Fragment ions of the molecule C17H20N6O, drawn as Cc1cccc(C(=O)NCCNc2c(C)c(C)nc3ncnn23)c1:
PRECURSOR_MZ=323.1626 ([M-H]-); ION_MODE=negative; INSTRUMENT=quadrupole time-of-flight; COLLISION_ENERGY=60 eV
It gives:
+++, 30-100%: 83.0369
++, 5-30%: 107.0365,120.0567,162.0800 [C7H8N5-]
